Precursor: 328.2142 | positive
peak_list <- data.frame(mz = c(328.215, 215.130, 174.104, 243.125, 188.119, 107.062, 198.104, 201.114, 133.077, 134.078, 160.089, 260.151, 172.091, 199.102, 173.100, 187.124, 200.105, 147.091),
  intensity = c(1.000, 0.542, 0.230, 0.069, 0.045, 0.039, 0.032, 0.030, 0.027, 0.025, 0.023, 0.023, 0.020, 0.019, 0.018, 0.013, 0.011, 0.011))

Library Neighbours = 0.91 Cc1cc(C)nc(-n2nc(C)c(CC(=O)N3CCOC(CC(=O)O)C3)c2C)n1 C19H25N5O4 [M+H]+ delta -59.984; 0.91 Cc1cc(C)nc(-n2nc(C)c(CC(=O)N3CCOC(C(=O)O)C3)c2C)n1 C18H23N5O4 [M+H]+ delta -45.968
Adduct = [M+H]+
Formula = C18H25N5O
Fragments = 243.125 C13H15N4O+; 215.130 C12H15N4+; 198.104 C12H12N3+; 188.119 C11H14N3+; 174.104 C10H12N3+; 107.062 C6H7N2+
Smiles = C=C(CC)CNC(=O)Cc1c(C)nn(-c2nc(C)cc(C)n2)c1C
Instrument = Bruker timsTOF Pro 2
Collision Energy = 20/40/60 eV combined
Ccs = 189.1
